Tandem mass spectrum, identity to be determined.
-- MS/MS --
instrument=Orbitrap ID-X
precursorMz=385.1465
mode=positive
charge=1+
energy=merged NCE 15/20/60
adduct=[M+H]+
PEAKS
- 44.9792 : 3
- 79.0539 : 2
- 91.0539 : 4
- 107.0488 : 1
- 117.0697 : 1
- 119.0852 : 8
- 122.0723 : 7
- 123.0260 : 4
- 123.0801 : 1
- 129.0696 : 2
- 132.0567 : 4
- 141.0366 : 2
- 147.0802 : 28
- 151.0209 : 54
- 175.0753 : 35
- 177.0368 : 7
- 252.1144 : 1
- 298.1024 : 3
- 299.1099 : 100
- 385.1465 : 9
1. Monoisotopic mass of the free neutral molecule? 384.1395
2. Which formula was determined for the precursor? C22H25O4S+
3. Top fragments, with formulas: 299.1099 C18H19O2S+; 175.0753 C11H11O2+; 151.0209 C8H7OS+; 147.0802 C10H11O+; 119.0852 C9H11+
4. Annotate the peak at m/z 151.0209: C8H7OS+
5. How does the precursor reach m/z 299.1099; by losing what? C4H6O2
6. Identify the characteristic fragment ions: 91.0539 = benzyl/tropylium
7. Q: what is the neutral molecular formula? C22H24O4S
8. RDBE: 11
9. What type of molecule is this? Phenylpropanoids and polyketides > Linear 1,3-diarylpropanoids > Chalcones and dihydrochalcones
10. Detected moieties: carboxylic acid, ketone, thioether, benzene ring
11. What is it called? Elafibranor
12. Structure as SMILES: CSc1ccc(C(=O)C=Cc2cc(C)c(OC(C)(C)C(=O)O)c(C)c2)cc1
